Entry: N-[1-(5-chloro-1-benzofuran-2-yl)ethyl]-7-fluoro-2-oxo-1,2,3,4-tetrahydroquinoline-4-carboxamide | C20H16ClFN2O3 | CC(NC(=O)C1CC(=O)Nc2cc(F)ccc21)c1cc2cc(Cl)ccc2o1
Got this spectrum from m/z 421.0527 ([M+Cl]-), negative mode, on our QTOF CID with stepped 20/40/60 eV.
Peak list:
>30%: m/z 385.0744
5-30%: m/z 136.0546, 149.0249, 162.0338, 162.0363, 164.0503, 164.0578, 190.0309
CCS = 201.9
